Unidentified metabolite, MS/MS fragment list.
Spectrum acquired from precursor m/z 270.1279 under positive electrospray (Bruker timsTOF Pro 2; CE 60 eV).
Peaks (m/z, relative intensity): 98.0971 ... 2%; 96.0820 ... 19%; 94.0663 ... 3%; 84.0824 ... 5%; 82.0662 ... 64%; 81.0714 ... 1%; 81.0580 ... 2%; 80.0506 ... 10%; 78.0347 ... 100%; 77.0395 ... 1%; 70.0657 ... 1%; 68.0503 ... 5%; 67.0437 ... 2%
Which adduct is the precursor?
[M+H]+
Neutral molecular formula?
C12H19N3O2S
Functional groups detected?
secondary amine, sulfonamide, pyridine, piperidine
Structural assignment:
S(=O)(=O)(c1cccnc1)N1CCCC(CNC)C1
